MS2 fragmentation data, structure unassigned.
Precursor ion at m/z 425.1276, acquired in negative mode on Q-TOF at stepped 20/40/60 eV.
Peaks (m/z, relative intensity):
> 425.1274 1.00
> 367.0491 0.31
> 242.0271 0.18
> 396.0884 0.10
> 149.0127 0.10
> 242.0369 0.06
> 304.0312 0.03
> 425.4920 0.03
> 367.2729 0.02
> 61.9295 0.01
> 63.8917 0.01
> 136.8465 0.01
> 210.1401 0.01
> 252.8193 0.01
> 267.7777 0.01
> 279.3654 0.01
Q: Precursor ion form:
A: [M-H]-
Q: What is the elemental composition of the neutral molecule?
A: C23H23ClN2O4
Q: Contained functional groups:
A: amide, benzene ring, pyridine, aryl chloride
Q: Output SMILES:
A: CCOc1ccc(OCC)c(NC(=O)c2ccc(=O)n(Cc3ccccc3Cl)c2)c1
